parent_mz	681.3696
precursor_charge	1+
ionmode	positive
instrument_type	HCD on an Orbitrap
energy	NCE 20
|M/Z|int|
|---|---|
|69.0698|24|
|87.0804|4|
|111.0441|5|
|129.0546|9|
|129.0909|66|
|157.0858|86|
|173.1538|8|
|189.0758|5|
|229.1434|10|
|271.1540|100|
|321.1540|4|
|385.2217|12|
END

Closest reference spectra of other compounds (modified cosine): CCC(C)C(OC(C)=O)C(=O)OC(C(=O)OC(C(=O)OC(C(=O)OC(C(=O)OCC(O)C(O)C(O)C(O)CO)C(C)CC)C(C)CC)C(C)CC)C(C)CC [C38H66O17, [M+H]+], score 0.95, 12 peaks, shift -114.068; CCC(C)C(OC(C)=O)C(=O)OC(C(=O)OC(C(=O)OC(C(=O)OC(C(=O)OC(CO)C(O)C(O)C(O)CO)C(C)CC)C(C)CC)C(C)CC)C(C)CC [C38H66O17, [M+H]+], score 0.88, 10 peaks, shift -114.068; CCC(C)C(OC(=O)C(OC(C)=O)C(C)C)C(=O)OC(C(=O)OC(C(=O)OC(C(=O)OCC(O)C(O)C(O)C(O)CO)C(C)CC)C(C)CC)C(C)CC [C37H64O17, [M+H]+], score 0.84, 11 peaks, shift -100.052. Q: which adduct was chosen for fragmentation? [M+H]+. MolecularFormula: C32H56O15. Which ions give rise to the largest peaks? 271.1540 C14H23O5+, 157.0858 C8H13O3+, 129.0909 C7H13O2+. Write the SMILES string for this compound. CCC(C)C(OC(C)=O)C(=O)OC(C(=O)OC(C(=O)OC(C(=O)OCC(O)C(O)C(O)C(O)CO)C(C)CC)C(C)CC)C(C)CC.
